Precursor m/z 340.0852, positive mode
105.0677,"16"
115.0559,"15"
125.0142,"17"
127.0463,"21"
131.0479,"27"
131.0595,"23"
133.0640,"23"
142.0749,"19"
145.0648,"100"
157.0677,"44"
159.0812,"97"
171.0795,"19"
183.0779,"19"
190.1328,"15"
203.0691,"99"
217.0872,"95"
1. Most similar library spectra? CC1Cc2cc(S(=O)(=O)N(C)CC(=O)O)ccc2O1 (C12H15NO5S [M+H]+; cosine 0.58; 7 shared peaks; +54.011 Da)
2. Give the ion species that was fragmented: [M+H]+
3. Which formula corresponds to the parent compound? C15H17NO6S
4. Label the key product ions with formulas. 133.0640 C9H9O+, 131.0479 C9H7O+, 127.0463 C6H9NS+
5. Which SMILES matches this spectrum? Cc1cc(S(=O)(=O)NCc2cccc(OCC(=O)O)c2)c(C)o1
6. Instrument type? Bruker timsTOF Pro 2
7. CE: 40 eV
8. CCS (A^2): 240.9
